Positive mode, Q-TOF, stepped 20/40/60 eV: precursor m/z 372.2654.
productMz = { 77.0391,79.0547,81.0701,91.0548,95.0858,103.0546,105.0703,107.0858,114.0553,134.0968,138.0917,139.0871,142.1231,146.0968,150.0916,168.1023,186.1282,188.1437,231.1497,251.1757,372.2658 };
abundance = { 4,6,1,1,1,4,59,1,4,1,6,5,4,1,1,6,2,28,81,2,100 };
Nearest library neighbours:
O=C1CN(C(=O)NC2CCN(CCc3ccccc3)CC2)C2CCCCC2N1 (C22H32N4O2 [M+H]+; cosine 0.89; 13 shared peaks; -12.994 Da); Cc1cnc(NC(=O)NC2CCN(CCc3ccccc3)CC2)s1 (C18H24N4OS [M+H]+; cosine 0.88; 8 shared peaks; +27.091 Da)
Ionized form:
[M+H]+
Formula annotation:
C22H33N3O2
Elemental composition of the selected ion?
C22H34N3O2+
Which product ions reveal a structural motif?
77.0391 = phenyl
Write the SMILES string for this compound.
O=C(NC1CCN(CCc2ccccc2)CC1)N1CCC2(CCCOC2)C1
